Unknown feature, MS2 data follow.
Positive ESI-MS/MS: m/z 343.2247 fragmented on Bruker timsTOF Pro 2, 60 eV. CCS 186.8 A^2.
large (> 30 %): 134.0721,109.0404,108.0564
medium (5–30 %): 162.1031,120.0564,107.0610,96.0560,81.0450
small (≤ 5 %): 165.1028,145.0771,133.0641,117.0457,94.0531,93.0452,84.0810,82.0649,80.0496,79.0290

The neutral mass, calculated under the [M+H]+ assumption, is 343.2247 - 1.0073 = 342.2174 Da.
formula_candidates=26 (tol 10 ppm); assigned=C18H26N6O; error=+1.8 ppm; rdbe=9
Fragment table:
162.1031 C9H12N3+, loss of C9H15N3O
134.0721 C7H8N3+, loss of C11H19N3O
120.0564 C6H6N3+, loss of C12H21N3O
109.0404 C5H5N2O+, loss of C13H22N4
108.0564 C5H6N3+, loss of C13H21N3O
96.0560 C4H6N3+, loss of C14H21N3O
81.0450 C4H5N2+, loss of C14H22N4O
Structural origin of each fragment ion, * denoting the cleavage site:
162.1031 *C1CCCN(c2cccnn2)C1
109.0404 *C(=O)c1cc(C)n(*)n1
96.0560 *N(*)c1cccnn1
81.0450 *c1cccnn1
Assigned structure CCC(C)n1nc(C(=O)NC2CCCN(c3cccnn3)C2)cc1C; molecular formula C18H26N6O.
